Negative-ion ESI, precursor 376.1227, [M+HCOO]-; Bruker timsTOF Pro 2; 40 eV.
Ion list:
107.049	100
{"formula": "C18H21NO3S", "smiles": "Cc1cccc(OC(C)CNC(=O)c2cc3c(s2)CCOC3)c1"}
